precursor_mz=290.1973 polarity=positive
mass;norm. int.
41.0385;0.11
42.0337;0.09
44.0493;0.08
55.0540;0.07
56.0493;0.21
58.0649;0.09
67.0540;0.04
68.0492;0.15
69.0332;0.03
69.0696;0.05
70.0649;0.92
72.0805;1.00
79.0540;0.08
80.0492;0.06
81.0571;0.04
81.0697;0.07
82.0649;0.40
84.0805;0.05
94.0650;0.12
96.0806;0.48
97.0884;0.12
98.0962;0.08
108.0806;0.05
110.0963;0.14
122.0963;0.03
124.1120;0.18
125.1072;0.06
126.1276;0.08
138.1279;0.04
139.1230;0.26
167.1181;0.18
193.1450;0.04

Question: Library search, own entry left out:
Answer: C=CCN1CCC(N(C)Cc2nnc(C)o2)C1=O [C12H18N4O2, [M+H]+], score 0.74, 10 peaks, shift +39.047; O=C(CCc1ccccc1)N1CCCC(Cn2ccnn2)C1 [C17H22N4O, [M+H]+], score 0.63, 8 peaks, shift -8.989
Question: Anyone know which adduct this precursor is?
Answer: [M+H]+
Question: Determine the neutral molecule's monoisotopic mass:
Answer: 289.1903
Question: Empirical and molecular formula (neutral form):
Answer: C15H23N5O
Question: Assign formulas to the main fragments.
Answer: 96.0806 C6H10N+; 72.0805 C4H10N+; 70.0649 C4H8N+
Question: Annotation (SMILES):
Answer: O=C1C(N2CCCC(Cn3ccnn3)C2)CCN1C1CC1
Question: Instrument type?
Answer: Orbitrap ID-X
Question: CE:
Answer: NCE 60
